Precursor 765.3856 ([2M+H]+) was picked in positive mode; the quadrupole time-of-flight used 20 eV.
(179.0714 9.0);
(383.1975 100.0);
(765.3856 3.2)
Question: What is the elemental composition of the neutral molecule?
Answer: C22H26N2O4
Question: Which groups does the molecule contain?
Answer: amide, methoxy, secondary amine, benzene ring
Question: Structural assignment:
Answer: c1(NC(=O)C2CCC2)cccc(CNCc2cc(OC)c3c(c2)OCCO3)c1
